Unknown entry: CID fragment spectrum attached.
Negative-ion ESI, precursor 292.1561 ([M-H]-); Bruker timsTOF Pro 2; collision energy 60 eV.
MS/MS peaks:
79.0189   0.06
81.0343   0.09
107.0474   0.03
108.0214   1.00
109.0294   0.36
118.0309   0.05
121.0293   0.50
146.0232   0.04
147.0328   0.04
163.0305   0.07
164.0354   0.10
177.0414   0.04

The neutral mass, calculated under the [M-H]- assumption, is 292.1561 + 1.0073 = 293.1634 Da.
Candidates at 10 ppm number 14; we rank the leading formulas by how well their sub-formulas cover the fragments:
C16H23NO4 +2.3 ppm, 96%
C14H20FN5O -6.2 ppm, 91%
C9H23N7O2S -0.1 ppm, 74%
C16H23NO4 explains m/z 164.0354 as C8H6NO3-, a fragment for which C14H20FN5O has no subformula.
The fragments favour C16H23NO4 (+2.3 ppm; RDBE 6).
Consistent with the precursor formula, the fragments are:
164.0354 C8H6NO3-, loss of C8H16O
121.0293 C7H5O2-, loss of C9H17NO2
118.0309 C7H4NO-, loss of C9H18O3
109.0294 C6H5O2-, loss of C10H17NO2
108.0214 C6H4O2-, loss of C10H18NO2
81.0343 C5H5O-, loss of C11H17NO3
79.0189 C5H3O-, loss of C11H19NO3
Observed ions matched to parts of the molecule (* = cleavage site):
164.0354 *NC(=O)c1cc(OC)ccc1O
121.0293 *c1cc(OC)ccc1O
109.0294 *Oc1ccc(O)c(*)c1
108.0214 *Oc1ccc(O)c(*)c1
The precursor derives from 2-hydroxy-5-methoxy-N-[2-(2-methyloxan-4-yl)ethyl]benzamide (C16H23NO4), SMILES COc1ccc(O)c(C(=O)NCCC2CCOC(C)C2)c1.
